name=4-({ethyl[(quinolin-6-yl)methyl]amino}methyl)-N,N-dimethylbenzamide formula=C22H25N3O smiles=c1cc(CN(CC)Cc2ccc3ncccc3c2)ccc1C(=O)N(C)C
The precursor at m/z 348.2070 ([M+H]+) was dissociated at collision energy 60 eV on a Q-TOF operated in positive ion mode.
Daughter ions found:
77.0390 3
89.0392 3
90.0468 6
91.0543 4
105.0337 4
105.0703 2
115.0547 20
116.0515 9
118.0417 5
130.0658 3
134.0972 14
141.0580 23
142.0659 100
144.0812 14
197.1084 5
CCS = 192.4
